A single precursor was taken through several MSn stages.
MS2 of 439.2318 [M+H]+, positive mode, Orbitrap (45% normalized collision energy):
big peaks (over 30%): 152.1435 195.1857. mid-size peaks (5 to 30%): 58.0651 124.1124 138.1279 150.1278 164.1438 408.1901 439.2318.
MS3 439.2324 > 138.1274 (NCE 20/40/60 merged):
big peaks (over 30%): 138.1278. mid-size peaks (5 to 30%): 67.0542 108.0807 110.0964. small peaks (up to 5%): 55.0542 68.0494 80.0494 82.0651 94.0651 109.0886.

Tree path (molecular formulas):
C22H30F3N4O2+ -(C13H14F3N3O2)-> C9H16N+
formula	C22H29F3N4O2
smiles	CC(C(=O)N1CC(=O)Nc2cc(C(F)(F)F)ccc21)N1CCCC2(CCN(C)CC2)C1
